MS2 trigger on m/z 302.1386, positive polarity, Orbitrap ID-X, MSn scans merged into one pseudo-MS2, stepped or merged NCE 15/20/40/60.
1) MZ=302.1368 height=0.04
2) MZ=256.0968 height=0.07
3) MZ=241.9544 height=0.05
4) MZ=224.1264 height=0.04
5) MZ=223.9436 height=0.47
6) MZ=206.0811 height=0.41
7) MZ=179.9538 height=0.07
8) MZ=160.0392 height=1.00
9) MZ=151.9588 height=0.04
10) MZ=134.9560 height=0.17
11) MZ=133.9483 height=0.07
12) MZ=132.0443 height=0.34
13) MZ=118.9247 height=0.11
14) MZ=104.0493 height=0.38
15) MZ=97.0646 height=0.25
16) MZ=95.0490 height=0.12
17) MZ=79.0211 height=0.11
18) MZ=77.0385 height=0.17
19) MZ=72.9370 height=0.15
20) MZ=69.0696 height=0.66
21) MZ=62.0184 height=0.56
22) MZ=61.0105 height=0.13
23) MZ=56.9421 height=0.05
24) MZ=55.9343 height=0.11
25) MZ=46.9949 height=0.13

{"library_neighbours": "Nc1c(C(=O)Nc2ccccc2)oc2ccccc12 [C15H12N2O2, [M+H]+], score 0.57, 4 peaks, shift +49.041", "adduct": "[M+H]+", "formula": "C17H19NO4", "fragments": "206.0811 C11H12NO3+; 160.0392 C9H6NO2+; 69.0696 C5H9+", "rdbe": "9", "smiles": "CCOC(=O)c1oc2ccccc2c1NC(=O)C1CCCC1"}
